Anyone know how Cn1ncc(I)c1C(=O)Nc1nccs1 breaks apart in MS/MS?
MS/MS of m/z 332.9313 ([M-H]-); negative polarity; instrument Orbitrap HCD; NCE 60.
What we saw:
strong (>30%): 126.9042 179.9305
medium (5-30%): 206.9413
weak (<5%): 56.9798 124.9806
